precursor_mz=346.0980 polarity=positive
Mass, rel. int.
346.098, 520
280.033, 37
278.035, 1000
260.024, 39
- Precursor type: [M+H]+
- Monoisotopic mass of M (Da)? 345.0898
- Possible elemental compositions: C16H21Cl2NO3 (+2.5 ppm), C13H17F5NO2P (-2.8 ppm), C19H17ClFNO2 (-7.1 ppm), C14H20ClF4NS (-9.8 ppm); 86 CHNOPSFCl formulas within 10 ppm
- MolecularFormula: C16H21Cl2NO3
- Assigned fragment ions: 278.035 C11H14Cl2NO3+; 260.024 C11H12Cl2NO2+
- Substructures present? alcohol; secondary amine; benzene ring; aryl chloride
- In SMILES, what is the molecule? OC(CNC1COC2(CCC2)C1)COc1cccc(Cl)c1Cl
- Record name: 1-(2,3-dichlorophenoxy)-3-({5-oxaspiro[3.4]octan-7-yl}amino)propan-2-ol
- Instrument: Bruker timsTOF Pro 2
- Energy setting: 20 eV
- Collision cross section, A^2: 178.3
